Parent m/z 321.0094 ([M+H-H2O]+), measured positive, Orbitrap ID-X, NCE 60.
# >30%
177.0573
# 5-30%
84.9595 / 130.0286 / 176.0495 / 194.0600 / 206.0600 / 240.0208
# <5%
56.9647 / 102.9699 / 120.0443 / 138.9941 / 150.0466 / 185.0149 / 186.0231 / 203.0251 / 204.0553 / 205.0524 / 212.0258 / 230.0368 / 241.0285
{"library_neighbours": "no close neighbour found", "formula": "C14H11ClN2O4S", "smiles": "NS(=O)(=O)c1cc(C2(O)NC(=O)c3ccccc32)ccc1Cl", "name": "chlorthalidone"}
